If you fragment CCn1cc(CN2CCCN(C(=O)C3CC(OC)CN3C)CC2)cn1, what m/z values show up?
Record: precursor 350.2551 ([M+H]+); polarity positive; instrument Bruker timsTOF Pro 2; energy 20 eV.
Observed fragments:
m/z 82.0665 [35] [C5H8N+] 109.0771 [183] [C6H9N2+] 114.0921 [469] [C6H12NO+] 240.1716 [417] [C12H22N3O2+] 350.2564 [1000] [C18H32N5O2+]
Collision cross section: 182.6
